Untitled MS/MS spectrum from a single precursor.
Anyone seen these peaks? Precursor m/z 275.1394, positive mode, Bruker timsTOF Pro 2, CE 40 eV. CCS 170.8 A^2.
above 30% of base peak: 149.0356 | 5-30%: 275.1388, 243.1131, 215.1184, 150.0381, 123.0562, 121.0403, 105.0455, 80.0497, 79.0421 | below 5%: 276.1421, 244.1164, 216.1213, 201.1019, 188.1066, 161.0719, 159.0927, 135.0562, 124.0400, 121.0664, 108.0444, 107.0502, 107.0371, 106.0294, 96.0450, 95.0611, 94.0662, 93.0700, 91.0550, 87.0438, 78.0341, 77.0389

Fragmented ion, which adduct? [M+H]+. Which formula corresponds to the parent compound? C15H18N2O3. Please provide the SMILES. COC(=O)C1C2CCC(C2)C1NC(=O)c1ccncc1.
